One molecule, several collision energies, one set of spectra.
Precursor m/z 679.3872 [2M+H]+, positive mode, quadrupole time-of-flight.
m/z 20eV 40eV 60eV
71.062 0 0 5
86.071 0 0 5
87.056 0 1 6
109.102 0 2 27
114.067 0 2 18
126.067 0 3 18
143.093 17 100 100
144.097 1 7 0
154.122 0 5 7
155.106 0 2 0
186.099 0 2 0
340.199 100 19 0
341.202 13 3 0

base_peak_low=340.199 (C15H26N5O4+); base_peak_high=143.093 (C5H11N4O+)
1. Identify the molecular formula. C15H25N5O4
2. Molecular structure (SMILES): CC(NC(=O)NCc1nc(N(C)C)no1)C1CC(C(=O)O)C1(C)C
